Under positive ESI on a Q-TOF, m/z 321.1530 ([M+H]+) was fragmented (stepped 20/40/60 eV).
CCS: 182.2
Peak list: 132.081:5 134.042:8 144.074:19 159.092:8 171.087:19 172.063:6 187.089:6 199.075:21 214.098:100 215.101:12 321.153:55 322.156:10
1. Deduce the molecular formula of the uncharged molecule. C16H18F2N4O
2. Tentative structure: C1(F)(F)CCN(C(=O)Nc2cnn(-c3ccc(C)cc3C)c2)C1
